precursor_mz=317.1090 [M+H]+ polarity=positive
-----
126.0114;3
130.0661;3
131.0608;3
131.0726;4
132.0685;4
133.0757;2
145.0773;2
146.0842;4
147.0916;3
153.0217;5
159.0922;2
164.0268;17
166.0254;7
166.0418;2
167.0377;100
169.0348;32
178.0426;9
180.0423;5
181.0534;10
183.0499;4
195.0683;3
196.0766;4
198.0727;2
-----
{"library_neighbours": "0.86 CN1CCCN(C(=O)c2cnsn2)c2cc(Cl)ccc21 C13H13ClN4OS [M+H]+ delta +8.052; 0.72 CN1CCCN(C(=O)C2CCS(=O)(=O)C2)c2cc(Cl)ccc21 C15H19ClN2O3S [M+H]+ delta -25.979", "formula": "C14H21ClN2O2S", "smiles": "CS(=O)(=O)CCCN1CCCN(C)c2ccc(Cl)cc21", "instrument": "Bruker timsTOF Pro 2", "collision_energy": "60 eV", "ccs": "165.5"}
